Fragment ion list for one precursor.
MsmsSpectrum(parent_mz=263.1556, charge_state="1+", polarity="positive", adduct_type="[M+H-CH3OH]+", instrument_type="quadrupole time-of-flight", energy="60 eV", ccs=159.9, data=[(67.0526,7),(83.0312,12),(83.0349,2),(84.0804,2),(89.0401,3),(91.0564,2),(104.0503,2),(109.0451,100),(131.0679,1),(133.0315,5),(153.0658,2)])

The [M+H-CH3OH]+ assignment implies a neutral mass of 263.1556 + 31.0189 = 294.1745 Da.
Candidates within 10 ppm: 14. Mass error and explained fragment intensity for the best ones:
C16H23FN2O2 +0.6 ppm, 98%
C13H24F2N2O3 -3.3 ppm, 23%
C9H20F2N8O +5.9 ppm, 94%
Chosen: C16H23FN2O2. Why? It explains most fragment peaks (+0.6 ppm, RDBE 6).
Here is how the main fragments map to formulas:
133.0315 C8H4FN+, loss of C7H16NO
109.0451 C7H6F+, loss of C8H14N2O; fluorobenzyl
67.0526 C5H7+, loss of C10H13FN2O
Explained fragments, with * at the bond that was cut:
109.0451 *Cc1ccc(F)cc1
Record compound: 1-[(4-fluorophenyl)methyl]-3-{[1-(2-methoxyethyl)cyclobutyl]methyl}urea [C16H23FN2O2] COCCC1(CNC(=O)NCc2ccc(F)cc2)CCC1
